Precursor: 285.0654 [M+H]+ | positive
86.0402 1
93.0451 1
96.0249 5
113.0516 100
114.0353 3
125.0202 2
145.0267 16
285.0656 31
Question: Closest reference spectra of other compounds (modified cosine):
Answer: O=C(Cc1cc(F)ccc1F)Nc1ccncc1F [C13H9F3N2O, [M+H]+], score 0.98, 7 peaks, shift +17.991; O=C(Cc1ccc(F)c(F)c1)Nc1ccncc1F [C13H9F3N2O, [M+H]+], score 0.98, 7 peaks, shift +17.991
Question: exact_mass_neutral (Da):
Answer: 284.0573
Question: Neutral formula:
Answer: C13H8F4N2O
Question: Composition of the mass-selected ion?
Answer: C13H9F4N2O+
Question: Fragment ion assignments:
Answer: 96.0249 C5H3FN+
Question: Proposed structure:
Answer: O=C(Cc1cc(F)c(F)cc1F)Nc1ccncc1F
Question: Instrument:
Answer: Bruker timsTOF Pro 2
Question: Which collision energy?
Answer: stepped 20/40/60 eV
Question: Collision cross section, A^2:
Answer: 161.0
